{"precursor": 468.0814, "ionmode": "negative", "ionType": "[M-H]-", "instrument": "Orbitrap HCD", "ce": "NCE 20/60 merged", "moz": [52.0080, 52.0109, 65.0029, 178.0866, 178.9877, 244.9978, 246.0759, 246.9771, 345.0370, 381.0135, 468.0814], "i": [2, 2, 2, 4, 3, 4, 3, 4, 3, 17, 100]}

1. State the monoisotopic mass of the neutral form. 469.0904
2. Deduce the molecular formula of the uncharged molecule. C22H19ClF3NO5
3. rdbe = 12
4. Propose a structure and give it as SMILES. CN1CCC(c2c(O)cc(O)c3c(=O)cc(-c4ccc(C(F)(F)F)cc4Cl)oc23)C1CO
5. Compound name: Voruciclib
